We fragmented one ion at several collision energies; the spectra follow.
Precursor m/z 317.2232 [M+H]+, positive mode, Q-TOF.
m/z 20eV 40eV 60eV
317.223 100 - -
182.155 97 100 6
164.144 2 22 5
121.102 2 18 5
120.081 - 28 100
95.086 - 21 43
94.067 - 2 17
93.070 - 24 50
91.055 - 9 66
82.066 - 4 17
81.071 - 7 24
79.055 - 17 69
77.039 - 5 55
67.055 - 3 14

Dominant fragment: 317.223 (C19H29N2O2+) at low energy, 120.081 (C8H10N+) at high energy.
MS2 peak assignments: 182.155 C11H20NO+, 164.144 C11H18N+, 121.102 C9H13+, 120.081 C8H10N+, 95.086 C7H11+, 94.067 C6H8N+, 93.070 C7H9+, 91.055 C7H7+
Neutral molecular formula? C19H28N2O2
Give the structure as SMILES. c1cc(C)ccc1NC(=O)CN(C)CC1CCC2(CCCC2)O1
Give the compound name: 2-[methyl({1-oxaspiro[4.4]nonan-2-yl}methyl)amino]-N-(4-methylphenyl)acetamide
